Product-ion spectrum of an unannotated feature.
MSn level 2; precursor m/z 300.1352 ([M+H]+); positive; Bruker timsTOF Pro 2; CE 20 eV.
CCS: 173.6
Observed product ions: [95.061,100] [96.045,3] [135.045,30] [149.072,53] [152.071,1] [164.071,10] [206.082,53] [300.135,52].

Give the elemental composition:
C16H17N3O3
Top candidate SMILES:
COc1ccccc1C(=O)NCCC(=O)Nc1ccncc1
Name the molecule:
3-[(2-methoxyphenyl)formamido]-N-(pyridin-4-yl)propanamide
